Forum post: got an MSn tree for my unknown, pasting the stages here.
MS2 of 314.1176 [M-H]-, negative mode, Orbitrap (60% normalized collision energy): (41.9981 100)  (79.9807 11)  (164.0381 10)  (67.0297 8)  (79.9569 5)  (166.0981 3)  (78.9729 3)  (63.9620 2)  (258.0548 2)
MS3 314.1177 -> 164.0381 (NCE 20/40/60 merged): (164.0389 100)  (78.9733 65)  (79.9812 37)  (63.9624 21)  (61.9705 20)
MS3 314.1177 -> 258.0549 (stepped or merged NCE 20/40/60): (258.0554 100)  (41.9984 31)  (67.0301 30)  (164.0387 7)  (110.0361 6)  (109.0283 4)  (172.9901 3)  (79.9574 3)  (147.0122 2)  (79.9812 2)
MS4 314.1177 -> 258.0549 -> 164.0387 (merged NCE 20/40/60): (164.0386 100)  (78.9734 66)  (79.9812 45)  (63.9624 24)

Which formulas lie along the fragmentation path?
C13H20N3O4S- -(C8H10N2O)-> C5H10NO3S-
C13H20N3O4S- -(C4H8)-> C9H12N3O4S- -(C4H2N2O)-> C5H10NO3S-
Formula: C13H21N3O4S
Smiles: CC(C)(C)n1cc(C(=O)NS(=O)(=O)C2CCCOC2)cn1
Name: 1-tert-butyl-N-(oxane-3-sulfonyl)-1H-pyrazole-4-carboxamide
